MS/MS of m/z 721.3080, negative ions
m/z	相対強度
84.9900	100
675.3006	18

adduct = [M+HCOO]-
neutral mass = 676.3097
formula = C35H39F3N8O3
groups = amide; tertiary amine; aniline nitrogen; benzene ring; piperidine; pyrazole; pyrimidine
smiles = CCc1cccc(CC)c1NC(=O)c1nn(C)c2c1CCc1cnc(Nc3ccc(C(=O)NC4CCN(C)CC4)cc3OC(F)(F)F)nc1-2
name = NMS-P715
instrument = Orbitrap ID-X
collision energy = merged NCE 15/20/60
